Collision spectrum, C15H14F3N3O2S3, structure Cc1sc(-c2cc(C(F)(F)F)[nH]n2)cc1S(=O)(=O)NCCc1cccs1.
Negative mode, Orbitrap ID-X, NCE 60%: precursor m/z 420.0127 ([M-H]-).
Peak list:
63.962|8, 64.970|39, 124.022|79, 159.016|9, 180.992|11, 190.000|9, 197.032|13, 198.040|18, 229.004|36, 230.012|88, 231.020|100, 244.016|16, 244.999|10, 309.993|18
